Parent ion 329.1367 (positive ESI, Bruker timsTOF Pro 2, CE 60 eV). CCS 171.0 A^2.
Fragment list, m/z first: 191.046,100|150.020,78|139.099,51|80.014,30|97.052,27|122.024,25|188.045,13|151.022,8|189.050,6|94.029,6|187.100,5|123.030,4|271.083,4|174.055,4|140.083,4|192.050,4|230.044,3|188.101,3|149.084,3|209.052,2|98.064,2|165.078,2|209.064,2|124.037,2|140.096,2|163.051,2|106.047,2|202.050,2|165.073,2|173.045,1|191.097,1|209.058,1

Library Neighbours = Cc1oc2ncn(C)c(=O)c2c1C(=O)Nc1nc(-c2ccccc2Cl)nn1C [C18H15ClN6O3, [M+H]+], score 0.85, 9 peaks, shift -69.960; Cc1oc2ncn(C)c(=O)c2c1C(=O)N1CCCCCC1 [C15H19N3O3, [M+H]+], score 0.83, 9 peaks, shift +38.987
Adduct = [M+H]+
Candidate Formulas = C8H22ClN8O2P (+0.7 ppm), C15H16N6O3 (+3.2 ppm), C11H22ClFN4O4 (-5.9 ppm), C12H26ClN2O4P (-7.5 ppm), C8H21FN8OS2 (+9.3 ppm); 59 CHNOPSFCl formulas within 10 ppm
Formula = C15H16N6O3
Fragments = 191.046 C9H7N2O3+, 188.045 C9H6N3O2+, 139.099 C6H11N4+, 97.052 C3H5N4+
Groups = amide; furan; pyrimidine
Smiles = Cc1oc2ncn(C)c(=O)c2c1C(=O)Nc1nnc2n1CCCC2
